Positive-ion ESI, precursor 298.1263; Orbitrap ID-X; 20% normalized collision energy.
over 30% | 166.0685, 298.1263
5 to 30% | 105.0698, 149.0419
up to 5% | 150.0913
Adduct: [M+H-H2O]+
Formula: C18H21NO2S
Smiles: OC1(CNC(=O)Cc2cccc(C)c2)CCCc2sccc21
